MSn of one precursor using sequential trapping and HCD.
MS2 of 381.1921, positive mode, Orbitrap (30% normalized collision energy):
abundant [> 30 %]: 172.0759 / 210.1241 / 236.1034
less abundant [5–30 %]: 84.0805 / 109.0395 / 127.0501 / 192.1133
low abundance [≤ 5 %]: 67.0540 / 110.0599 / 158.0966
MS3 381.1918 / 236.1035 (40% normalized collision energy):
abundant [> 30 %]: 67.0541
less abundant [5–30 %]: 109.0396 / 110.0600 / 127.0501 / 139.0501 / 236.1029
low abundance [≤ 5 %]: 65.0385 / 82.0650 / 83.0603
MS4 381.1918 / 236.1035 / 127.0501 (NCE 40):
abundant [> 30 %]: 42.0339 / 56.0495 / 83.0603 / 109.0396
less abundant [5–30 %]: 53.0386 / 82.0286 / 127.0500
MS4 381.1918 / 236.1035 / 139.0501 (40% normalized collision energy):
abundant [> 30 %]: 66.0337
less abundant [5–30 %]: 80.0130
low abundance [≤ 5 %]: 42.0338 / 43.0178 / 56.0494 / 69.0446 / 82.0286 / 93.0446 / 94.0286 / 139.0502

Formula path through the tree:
C21H25N4O3+, minus C10H11N gives C11H14N3O3+, minus C6H7NO gives C5H7N2O2+
C21H25N4O3+, minus C10H11N gives C11H14N3O3+, minus C5H7NO gives C6H7N2O2+
The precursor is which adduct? [M+H]+
MolecularFormula: C21H24N4O3
Canonical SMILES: Cc1cc(C)c2cc(C(=O)N3CCC(n4ncc(C(=O)O)c4C)CC3)[nH]c2c1
